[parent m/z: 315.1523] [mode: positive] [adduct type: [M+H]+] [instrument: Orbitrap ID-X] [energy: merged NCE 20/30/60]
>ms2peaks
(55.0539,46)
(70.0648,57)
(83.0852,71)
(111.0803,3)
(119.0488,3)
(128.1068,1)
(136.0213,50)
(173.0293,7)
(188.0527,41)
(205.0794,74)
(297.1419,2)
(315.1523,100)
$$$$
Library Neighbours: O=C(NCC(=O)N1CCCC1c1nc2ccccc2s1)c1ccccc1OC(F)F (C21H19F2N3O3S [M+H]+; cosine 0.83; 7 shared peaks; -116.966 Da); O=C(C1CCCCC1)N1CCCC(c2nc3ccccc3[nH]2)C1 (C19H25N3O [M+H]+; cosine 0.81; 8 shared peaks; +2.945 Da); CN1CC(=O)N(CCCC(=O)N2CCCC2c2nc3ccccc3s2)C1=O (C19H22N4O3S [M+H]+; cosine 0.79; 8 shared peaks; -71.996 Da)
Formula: C18H22N2OS
Fragments: 205.0794 C11H13N2S+, 83.0852 C6H11+, 70.0648 C4H8N+
Groups: amide, benzene ring, pyrrolidine, thiazole
Smiles: O=C(C1CCCCC1)N1CCCC1c1nc2ccccc2s1
